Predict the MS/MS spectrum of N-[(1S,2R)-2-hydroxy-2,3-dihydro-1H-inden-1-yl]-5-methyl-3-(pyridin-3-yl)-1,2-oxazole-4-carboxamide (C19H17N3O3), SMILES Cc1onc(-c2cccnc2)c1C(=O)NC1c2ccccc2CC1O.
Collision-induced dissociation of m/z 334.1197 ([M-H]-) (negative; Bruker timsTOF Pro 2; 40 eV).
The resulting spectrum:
Abundant [over 30%]: 82.031 / 146.061 / 159.056 | Less abundant [5 to 30%]: 104.050 / 117.045 / 128.050 / 156.045 / 174.056
CCS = 178.4
